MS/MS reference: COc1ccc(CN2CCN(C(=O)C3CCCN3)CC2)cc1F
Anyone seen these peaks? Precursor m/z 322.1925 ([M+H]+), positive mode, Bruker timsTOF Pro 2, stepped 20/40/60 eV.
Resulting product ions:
(322.193; 39) C17H25FN3O2+
(225.141; 14) C12H18FN2O+
(208.114; 10) C12H15FNO+
(139.056; 100) C8H8FO+
(109.045; 3) C7H6F+
(105.034; 5) C7H5O+
(96.037; 3) C6H5F+
(77.039; 4) C6H5+
(70.066; 5) C4H8N+
CCS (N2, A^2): 182.9
